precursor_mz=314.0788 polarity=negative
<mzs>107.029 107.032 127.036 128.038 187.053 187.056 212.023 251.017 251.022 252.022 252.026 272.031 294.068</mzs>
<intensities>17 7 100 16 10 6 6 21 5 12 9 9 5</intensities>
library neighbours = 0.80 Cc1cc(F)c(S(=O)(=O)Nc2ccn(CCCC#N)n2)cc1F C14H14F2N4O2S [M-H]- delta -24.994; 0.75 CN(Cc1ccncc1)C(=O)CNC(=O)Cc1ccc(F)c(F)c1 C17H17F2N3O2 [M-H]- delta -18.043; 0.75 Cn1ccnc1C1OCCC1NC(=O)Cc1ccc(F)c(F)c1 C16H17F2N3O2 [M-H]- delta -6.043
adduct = [M-H]-
neutral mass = 315.0853
formula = C13H15F2N3O2S
rdbe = 7
groups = sulfonamide; benzene ring; pyrazole; aryl fluoride
smiles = Cc1cc(S(=O)(=O)Nc2ccn(C(C)C)n2)c(F)cc1F
instrument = Bruker timsTOF Pro 2
collision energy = 40 eV
ccs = 169.7
